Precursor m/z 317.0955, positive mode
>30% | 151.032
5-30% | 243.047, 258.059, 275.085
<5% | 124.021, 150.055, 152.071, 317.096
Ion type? [M+H]+. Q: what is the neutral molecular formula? C16H16N2O3S. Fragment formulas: 275.085 C14H15N2O2S+; 258.059 C14H12NO2S+; 243.047 C14H11O2S+; 152.071 C8H10NO2+; 151.032 C7H7N2S+. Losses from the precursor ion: C2H2O (ketene) to 275.085. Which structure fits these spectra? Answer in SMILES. COc1ccc(C2CC(c3ccsc3)=NN2C(C)=O)cc1O. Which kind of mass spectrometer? Orbitrap ID-X. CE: 30% (normalized).
